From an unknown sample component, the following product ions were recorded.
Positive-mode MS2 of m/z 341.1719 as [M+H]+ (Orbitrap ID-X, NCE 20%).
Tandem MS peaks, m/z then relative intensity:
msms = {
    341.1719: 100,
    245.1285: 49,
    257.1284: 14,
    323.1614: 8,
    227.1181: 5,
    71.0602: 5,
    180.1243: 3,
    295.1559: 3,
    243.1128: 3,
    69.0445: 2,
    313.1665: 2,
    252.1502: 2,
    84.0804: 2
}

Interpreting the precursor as [M+H]+ gives M = 341.1719 - 1.0073, i.e. 340.1646 Da.
Got 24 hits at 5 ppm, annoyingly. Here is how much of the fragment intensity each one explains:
C17H20N6O2 -0.4 ppm, 100%
C9H22ClFN10O -1.3 ppm, 95%
C14H21FN6O3 -3.8 ppm, 92%
Preferred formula C17H20N6O2 -- -0.4 ppm, RDBE 11, strongest fragment support.
Given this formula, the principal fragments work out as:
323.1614 C17H19N6O+, loss of water (H2O)
257.1284 C15H17N2O2+, loss of C2H4N4
245.1285 C14H17N2O2+, loss of C3H4N4
227.1181 C14H15N2O+, loss of C3H6N4O
The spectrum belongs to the C17H20N6O2 compound Cn1nnc(CN2CCC(c3c[nH]c4ccc(C(=O)O)cc34)CC2)n1.
